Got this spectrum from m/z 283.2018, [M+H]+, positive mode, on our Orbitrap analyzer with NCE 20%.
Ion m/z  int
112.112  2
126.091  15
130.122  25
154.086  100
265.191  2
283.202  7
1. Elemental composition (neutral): C15H26N2O3
2. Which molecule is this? 1-{2-[2-(2-hydroxyethyl)piperidin-1-yl]-2-oxoethyl}azepan-2-one
3. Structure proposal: O=C1CCCCCN1CC(=O)N1CCCCC1CCO
